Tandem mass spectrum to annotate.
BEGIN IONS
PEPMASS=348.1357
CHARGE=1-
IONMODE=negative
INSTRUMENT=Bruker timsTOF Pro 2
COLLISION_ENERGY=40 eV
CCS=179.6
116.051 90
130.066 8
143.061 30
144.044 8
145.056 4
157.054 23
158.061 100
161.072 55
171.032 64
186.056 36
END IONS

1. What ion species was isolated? [M-H]-
2. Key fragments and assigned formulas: 186.056 C11H8NO2-, 171.032 C10H5NO2-, 161.072 C9H9N2O-, 158.061 C10H8NO-, 157.054 C10H7NO-, 144.044 C9H6NO-, 143.061 C9H7N2-, 116.051 C8H6N-
3. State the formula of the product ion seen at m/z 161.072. C9H9N2O-
4. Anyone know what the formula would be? C20H19N3O3
5. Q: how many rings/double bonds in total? 13
6. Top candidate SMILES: O=C(N)C1Cc2ccccc2N1C(=O)Cc1c[nH]c2cccc(OC)c12
7. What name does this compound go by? (2S)-1-[2-(4-methoxy-1H-indol-3-yl)acetyl]-2,3-dihydro-1H-indole-2-carboxamide
